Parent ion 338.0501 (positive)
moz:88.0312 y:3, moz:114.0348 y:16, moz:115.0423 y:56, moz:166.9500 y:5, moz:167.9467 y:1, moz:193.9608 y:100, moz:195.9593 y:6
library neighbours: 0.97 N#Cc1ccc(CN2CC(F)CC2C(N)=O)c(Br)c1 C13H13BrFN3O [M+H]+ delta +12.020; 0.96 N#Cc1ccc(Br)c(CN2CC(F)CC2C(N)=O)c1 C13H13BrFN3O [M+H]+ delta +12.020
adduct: [M+H]+
formula: C14H16BrN3O2
groups: amide; tertiary amine; nitrile; benzene ring; morpholine; aryl bromide
smiles: C1(C(N)=O)C(C)OCCN1Cc1ccc(C#N)cc1Br
instrument: Bruker timsTOF Pro 2
collision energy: 60 eV
ccs: 168.0
